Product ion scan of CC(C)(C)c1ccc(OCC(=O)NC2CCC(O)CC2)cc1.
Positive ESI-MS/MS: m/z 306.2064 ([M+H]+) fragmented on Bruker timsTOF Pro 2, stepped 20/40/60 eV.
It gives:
1) 77.0386;0.369 C6H5+
2) 79.0543;0.303 C6H7+
3) 81.0700;0.395 C6H9+
4) 91.0543;0.085 C7H7+
5) 95.0491;0.040 C6H7O+
6) 105.0702;0.099 C8H9+
7) 107.0495;0.653 C7H7O+
8) 133.1017;0.112 C10H13+
9) 135.0442;0.041 C8H7O2+
10) 152.0713;1.000 C8H10NO2+
11) 163.1124;0.229 C11H15O+
12) 208.1338;0.320 C12H18NO2+
13) 232.1334;0.040 C14H18NO2+
14) 250.1443;0.439 C14H20NO3+
15) 288.1959;0.061 C18H26NO2+
16) 306.2067;0.899 C18H28NO3+
Collision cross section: 189.1
